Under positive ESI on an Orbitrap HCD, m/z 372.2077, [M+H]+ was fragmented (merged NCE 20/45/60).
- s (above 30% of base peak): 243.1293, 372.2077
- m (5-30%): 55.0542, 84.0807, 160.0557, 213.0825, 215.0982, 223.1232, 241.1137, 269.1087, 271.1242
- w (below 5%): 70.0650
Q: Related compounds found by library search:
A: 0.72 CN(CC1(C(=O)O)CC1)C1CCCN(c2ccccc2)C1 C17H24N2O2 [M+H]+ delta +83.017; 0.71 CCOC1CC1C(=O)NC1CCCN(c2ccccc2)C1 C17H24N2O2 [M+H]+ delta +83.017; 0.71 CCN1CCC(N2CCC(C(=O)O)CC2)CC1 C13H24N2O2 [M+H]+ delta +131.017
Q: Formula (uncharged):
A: C21H26FN3O2
Q: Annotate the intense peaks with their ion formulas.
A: 269.1087 C16H14FN2O+, 243.1293 C15H16FN2+, 215.0982 C13H12FN2+, 84.0807 C5H10N+, 55.0542 C4H7+
Q: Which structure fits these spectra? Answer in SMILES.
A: COCc1cc(N2CCCC(C(=O)NCC3CC3)C2)c2cc(F)ccc2n1
